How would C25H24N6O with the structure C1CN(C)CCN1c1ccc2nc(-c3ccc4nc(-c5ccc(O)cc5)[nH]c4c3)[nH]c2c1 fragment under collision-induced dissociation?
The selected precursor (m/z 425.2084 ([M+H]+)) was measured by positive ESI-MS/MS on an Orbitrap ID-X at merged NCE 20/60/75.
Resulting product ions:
58.0649, 13% "C3H8N+"
70.0648, 11% "C4H8N+"
104.0492, 13%
106.0648, 16%
131.0601, 24%
133.0758, 13%
326.1168, 24% "C20H14N4O+"
340.1227, 9%
354.1354, 20% "C21H16N5O+"
366.1352, 10% "C22H16N5O+"
368.1505, 24% "C22H18N5O+"
425.2083, 100% "C25H25N6O+"
